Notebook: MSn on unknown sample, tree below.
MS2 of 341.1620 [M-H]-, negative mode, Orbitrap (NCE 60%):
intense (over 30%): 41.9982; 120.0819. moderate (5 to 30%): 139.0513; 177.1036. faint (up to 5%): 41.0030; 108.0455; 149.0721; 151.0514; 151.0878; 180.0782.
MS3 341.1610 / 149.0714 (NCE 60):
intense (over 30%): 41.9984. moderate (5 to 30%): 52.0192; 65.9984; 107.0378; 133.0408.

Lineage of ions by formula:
C18H21N4O3-, minus C10H12N2O2 gives C8H9N2O-
Q: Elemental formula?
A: C18H22N4O3
Q: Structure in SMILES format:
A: Cc1cc(C)cc(NC(=O)CN2CCC(c3cc(=O)[nH]c(=O)[nH]3)C2)c1
